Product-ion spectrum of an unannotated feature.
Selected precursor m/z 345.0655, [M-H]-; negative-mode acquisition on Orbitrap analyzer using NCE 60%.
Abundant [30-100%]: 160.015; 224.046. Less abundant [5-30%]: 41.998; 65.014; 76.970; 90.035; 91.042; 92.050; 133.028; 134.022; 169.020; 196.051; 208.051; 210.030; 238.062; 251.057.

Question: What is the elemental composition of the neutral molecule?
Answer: C15H14N4O4S
Question: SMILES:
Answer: N(c1cccc(C(=O)Nc2cnc3onc(C)c3c2)c1)S(C)(=O)=O
